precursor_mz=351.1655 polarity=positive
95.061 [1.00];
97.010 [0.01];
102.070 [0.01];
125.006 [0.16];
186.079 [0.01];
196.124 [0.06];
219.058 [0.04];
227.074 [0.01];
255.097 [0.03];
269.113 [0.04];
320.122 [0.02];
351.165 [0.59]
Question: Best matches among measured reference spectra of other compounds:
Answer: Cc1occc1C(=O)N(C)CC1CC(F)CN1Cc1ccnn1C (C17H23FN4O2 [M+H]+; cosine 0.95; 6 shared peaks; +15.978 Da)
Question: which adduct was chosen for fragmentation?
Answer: [M+H]+
Question: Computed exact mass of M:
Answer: 350.1577
Question: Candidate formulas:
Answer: C15H26O9 (+1.5 ppm), C17H23FN4OS (+1.6 ppm), C19H26O4S (+8.7 ppm); 56 CHNOPSFCl formulas within 10 ppm
Question: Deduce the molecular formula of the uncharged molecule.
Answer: C17H23FN4OS
Question: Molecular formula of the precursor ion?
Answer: C17H24FN4OS+
Question: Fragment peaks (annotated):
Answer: 219.058 C11H11N2OS+; 196.124 C10H15FN3+; 125.006 C6H5OS+
Question: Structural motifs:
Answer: amide; tertiary amine; pyrrolidine; thiophene; pyrazole
Question: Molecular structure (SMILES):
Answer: Cc1cscc1C(=O)N(C)CC1CC(F)CN1Cc1ccnn1C
Question: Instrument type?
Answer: Bruker timsTOF Pro 2
Question: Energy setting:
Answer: 20/40/60 eV combined
Question: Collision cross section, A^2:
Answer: 178.2
